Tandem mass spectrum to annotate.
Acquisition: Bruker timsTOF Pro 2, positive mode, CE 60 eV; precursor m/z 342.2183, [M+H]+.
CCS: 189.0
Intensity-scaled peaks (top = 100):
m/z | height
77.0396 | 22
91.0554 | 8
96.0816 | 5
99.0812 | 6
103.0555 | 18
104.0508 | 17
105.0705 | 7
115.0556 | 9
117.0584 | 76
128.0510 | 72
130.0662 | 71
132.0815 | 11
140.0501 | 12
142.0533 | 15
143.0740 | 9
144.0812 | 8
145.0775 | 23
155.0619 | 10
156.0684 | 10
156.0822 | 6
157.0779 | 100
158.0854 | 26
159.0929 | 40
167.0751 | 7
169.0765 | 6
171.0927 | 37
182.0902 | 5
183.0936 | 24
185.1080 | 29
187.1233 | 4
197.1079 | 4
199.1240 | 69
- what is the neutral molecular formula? C20H27N3O2
- What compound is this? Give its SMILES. CC(C)c1nn(-c2ccccc2)cc1CNC(=O)C1(C)CCCOC1
